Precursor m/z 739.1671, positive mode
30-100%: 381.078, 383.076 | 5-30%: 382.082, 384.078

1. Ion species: [2M+Na]+
2. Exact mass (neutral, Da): 358.0884
3. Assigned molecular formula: C19H16ClFN2O2
4. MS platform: Bruker timsTOF Pro 2
5. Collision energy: 20 eV
6. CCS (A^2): 265.1
